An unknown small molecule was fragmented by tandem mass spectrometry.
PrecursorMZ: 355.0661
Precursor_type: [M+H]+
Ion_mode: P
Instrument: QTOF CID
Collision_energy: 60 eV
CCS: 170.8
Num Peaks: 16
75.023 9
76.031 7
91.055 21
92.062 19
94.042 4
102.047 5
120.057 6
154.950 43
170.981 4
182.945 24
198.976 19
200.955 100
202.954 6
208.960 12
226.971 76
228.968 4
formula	C15H19BrN2O3
groups	lactam; tertiary amine; benzene ring; aryl bromide
smiles	CC1CC(=O)NCCN1Cc1cc2c(cc1Br)OCCO2
